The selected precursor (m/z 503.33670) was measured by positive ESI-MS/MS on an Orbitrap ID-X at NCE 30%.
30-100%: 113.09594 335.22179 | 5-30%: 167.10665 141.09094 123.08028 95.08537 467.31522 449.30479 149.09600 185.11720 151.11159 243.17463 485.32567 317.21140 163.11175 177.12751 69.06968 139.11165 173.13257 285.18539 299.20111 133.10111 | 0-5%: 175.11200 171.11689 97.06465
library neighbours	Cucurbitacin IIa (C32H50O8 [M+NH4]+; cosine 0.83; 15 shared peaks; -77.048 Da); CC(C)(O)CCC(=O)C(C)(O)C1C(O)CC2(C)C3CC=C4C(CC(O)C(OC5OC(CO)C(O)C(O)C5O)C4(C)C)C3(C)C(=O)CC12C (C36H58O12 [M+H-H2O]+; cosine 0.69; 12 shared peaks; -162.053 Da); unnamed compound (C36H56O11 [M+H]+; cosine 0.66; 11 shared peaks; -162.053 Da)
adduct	[M+H-H2O]+
candidate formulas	C30H48O7 (0.0 ppm), C31H52O2S2 (-1.7 ppm), C31H49FO3S (+2.6 ppm); 52 CHNOPSFCl formulas within 5 ppm
formula	C30H48O7
fragments	335.22179 C20H31O4+, 167.10665 C10H15O2+, 141.09094 C8H13O2+, 123.08028 C8H11O+, 113.09594 C7H13O+
class	Lipids and lipid-like molecules > Steroids and steroid derivatives
np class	Terpenoids / Triterpenoids / Cucurbitane triterpenoids
groups	ketone, alcohol, steroid-type tetracycle
name	Cucurbitacin IIb
smiles	CC(C)(O)CCC(=O)C(C)(O)C1C(O)CC2(C)C3CC=C4C(CC(O)C(O)C4(C)C)C3(C)C(=O)CC12C
